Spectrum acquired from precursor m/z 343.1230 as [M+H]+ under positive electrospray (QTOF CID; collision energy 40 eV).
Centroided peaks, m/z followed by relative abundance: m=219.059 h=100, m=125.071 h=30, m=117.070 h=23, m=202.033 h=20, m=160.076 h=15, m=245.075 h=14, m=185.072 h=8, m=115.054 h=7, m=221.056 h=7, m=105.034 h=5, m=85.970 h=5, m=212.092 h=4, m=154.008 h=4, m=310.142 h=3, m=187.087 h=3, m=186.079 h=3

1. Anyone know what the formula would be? C17H18N4O2S
2. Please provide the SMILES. CCc1nnc(C(C)Sc2nc(=O)c(C)c(-c3ccccc3)[nH]2)o1
